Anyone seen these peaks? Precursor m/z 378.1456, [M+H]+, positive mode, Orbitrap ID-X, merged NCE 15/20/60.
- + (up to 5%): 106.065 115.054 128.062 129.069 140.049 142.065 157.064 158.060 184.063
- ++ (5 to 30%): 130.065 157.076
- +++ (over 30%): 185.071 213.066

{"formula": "C21H19N3O4", "smiles": "O=C(Cn1nc(-c2ccccc2)ccc1=O)NC(Cc1ccccc1)C(=O)O"}
